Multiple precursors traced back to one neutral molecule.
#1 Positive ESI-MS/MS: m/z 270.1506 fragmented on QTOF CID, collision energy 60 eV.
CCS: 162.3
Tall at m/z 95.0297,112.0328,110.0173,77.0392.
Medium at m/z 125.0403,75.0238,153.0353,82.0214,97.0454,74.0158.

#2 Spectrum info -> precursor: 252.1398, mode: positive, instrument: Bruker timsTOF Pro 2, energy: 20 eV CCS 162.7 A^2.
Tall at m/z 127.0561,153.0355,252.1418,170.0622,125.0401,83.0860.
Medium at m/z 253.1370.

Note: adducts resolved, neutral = 269.1433 from 270.1506 as [M+H]+; 269.1431 from 252.1398 as [M+H-H2O]+.
Top-ranked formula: C14H20FNO3
What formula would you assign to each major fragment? from the [M+H]+ precursor, 153.0353 C8H6FO2+, 125.0403 C7H6FO+, 112.0328 C6H5FO+, 110.0173 C6H3FO+, 95.0297 C6H4F+
What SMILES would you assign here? COc1cc(C(=O)NC(C)(C)C(C)(C)O)ccc1F
